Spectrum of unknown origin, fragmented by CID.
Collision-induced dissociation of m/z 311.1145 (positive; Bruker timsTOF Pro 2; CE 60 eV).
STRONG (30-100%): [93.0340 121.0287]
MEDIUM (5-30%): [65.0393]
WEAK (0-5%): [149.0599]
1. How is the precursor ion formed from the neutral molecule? [M+H]+
2. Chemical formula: C16H14N4O3
3. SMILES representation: c1cc(OCC)ccc1C(=O)Oc1ccc(-n2cnnn2)cc1
